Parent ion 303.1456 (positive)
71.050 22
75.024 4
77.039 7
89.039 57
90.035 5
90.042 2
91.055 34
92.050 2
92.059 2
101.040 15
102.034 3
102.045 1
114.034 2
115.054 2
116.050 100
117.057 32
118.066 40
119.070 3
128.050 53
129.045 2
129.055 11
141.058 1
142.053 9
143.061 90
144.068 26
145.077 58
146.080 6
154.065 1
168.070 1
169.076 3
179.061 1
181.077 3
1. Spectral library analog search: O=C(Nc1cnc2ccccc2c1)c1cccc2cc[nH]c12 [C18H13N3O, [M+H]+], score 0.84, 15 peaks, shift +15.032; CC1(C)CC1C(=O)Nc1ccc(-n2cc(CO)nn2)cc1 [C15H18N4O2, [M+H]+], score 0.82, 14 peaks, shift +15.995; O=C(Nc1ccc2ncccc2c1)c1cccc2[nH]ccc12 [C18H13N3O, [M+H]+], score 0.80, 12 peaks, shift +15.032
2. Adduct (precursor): [M+H]+
3. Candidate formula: C15H18N4O3
4. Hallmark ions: 77.039 = phenyl
5. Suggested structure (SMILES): O=C(CC1CCCO1)Nc1ccc(-n2cc(CO)nn2)cc1
6. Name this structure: N-{4-[4-(hydroxymethyl)-1H-1,2,3-triazol-1-yl]phenyl}-2-(oxolan-2-yl)acetamide
7. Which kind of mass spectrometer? Bruker timsTOF Pro 2
8. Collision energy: 60 eV
9. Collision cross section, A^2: 181.1
